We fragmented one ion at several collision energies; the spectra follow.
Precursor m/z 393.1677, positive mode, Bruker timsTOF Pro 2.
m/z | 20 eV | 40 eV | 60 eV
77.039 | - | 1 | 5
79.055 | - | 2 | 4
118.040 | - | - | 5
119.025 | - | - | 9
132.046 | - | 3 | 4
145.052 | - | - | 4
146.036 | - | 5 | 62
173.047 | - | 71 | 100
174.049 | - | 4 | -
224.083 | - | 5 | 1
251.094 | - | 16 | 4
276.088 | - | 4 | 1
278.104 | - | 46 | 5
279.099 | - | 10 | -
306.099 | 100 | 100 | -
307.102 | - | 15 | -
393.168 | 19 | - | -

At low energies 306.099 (C16H12N5O2+) dominates the spectrum; 173.047 (C8H5N4O+) does so at high energies.
Adduct: [M+H]+
Formula: C20H20N6O3
Smiles: Cc1ccc(NC(=O)c2ccc(-n3cncn3)nc2)cc1C(=O)N1CCOCC1
